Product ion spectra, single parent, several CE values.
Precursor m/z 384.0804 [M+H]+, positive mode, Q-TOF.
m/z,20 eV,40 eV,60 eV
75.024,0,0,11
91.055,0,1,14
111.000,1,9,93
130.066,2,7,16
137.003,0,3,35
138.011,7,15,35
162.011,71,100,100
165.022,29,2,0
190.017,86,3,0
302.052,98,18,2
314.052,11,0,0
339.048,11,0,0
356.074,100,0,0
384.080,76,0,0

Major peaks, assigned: 314.052 C16H13ClN3S+; 302.052 C15H13ClN3S+; 111.000 C6H4Cl+; 91.055 C7H7+; 75.024 C6H3+
Anyone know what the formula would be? C17H14ClN7S
SMILES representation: Cc1ccc(-n2c(SCc3nnn[nH]3)nnc2-c2cccc(Cl)c2)cc1
